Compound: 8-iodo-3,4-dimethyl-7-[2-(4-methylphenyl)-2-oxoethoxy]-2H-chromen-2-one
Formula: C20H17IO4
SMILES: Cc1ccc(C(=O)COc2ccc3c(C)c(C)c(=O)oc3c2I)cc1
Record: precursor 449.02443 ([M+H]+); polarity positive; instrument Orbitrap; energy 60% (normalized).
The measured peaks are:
> 79.05414 12
> 103.05412 6
> 105.06976 100
> 119.04906 14
> 133.06479 6
> 162.06749 11
> 189.05460 7
> 287.96414 16
